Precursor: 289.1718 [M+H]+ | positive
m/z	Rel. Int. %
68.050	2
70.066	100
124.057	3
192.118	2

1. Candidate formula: C17H21FN2O
2. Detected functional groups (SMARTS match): amide; secondary amine; benzene ring; pyrrolidine; aryl fluoride
3. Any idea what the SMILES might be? O=C(C1CCCN1)N1CC2(CCCC2)c2c(F)cccc21
4. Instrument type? Bruker timsTOF Pro 2
5. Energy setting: 40 eV
6. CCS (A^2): 171.0
